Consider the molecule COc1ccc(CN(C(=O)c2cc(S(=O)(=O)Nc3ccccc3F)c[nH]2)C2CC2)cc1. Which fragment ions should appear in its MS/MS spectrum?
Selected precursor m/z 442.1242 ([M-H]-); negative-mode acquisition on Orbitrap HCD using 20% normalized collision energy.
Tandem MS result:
265.0081 4
269.1287 36 C16H17N2O2-
332.0840 5
442.1239 100 C22H21FN3O4S-
